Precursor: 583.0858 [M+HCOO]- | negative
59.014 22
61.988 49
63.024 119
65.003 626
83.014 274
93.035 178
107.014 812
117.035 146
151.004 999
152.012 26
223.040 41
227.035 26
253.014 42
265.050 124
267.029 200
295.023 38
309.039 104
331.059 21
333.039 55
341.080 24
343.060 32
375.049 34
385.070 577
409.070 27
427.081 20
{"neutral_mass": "538.0900", "candidate_formulas": "C18H20FN10O3PS2 (-1.3 ppm), C27H15FN6O4S (+3.1 ppm), C30H18O10 (-4.5 ppm); 381 CHNOPSFCl formulas within 5 ppm", "formula": "C30H18O10", "fragments": "385.070 C23H13O6-, 267.029 C15H7O5-, 151.004 C7H3O4-, 93.035 C6H5O-, 63.024 C5H3-", "diagnostic_ions": "151.004 = flavonoid A-ring RDA ion (1,3A-)", "np_class": "Shikimates and Phenylpropanoids > Flavonoids > Flavones", "groups": "phenol, benzene ring", "smiles": "O=c1c(-c2c(O)cc(O)c3c(=O)cc(-c4ccc(O)cc4)oc23)c(-c2ccc(O)cc2)oc2cc(O)cc(O)c12", "name": "3,8'-Biapigenin", "main_genus": "Hypericum", "instrument": "Orbitrap ID-X", "collision_energy": "NCE 60%"}
